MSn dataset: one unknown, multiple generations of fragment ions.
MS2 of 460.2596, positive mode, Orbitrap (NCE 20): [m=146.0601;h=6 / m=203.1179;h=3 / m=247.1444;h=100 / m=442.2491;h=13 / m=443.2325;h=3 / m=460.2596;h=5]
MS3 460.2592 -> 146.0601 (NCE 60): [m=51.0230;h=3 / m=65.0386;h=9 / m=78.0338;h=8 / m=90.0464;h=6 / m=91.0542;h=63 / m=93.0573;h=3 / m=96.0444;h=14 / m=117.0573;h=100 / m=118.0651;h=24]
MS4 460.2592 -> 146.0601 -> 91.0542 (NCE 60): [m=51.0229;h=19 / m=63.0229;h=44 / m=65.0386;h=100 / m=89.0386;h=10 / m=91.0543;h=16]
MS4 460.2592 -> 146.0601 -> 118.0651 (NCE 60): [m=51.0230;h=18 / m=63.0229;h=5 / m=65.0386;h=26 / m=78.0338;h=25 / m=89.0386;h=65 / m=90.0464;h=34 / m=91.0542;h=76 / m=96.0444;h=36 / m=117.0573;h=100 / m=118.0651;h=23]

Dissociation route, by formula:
C28H34N3O3+ -(C19H26N2O2)-> C9H8NO+ -(C2HNO)-> C7H7+
C28H34N3O3+ -(C19H26N2O2)-> C9H8NO+ -(CO)-> C8H8N+
Ionization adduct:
[M+H]+
Write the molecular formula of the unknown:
C28H33N3O3
Deduced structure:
COCc1ccc(-c2ccc(N(CC(N)C(C)OC)C(=O)C3CC3c3ccccn3)cc2)cc1
